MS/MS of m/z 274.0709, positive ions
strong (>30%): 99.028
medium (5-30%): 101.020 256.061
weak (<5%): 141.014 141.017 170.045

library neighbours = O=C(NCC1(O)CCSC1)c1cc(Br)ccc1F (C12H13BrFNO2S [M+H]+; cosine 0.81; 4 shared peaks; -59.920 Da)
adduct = [M+H]+
formula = C12H13F2NO2S
smiles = O=C(NCC1(O)CCSC1)c1cccc(F)c1F
instrument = Bruker timsTOF Pro 2
collision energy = 20 eV
ccs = 155.3
